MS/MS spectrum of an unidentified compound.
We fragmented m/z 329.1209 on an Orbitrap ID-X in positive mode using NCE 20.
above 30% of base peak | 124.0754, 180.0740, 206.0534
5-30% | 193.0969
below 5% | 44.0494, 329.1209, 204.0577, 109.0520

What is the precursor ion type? [M+H]+. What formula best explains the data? C14H15F3N4O2. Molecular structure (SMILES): COc1cccc(NC(=O)NCCn2ccc(C(F)(F)F)n2)c1.
